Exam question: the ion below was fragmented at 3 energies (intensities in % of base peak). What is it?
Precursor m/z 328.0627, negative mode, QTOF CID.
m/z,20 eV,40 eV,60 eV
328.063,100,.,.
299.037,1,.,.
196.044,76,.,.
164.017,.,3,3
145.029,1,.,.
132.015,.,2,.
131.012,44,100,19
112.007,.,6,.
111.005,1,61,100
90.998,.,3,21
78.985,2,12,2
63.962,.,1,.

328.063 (C15H13F3NO2S-) is most intense at low collision energy but is overtaken by 111.005 (C6HF2-) at high collision energy.
Which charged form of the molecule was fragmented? [M-H]-
Exercise: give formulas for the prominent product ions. 196.044 C9H10NO2S-, 131.012 C6H2F3-, 111.005 C6HF2-, 90.998 C6F-, 78.985 CH3O2S-
Which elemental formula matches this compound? C15H14F3NO2S
Suggested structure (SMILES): Cc1ccc(NCc2cc(F)c(F)c(F)c2)cc1S(C)(=O)=O
